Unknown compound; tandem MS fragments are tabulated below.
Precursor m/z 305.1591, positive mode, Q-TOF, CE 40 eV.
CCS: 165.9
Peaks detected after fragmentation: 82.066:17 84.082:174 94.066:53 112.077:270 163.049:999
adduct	[M+H]+
fragments	163.049 C6H6F3N2+; 112.077 C6H10NO+; 84.082 C5H10N+
formula	C13H19F3N4O
name	N-methyl-N-{[1-methyl-3-(trifluoromethyl)-1H-pyrazol-4-yl]methyl}piperidine-4-carboxamide
smiles	CN(Cc1cn(C)nc1C(F)(F)F)C(=O)C1CCNCC1
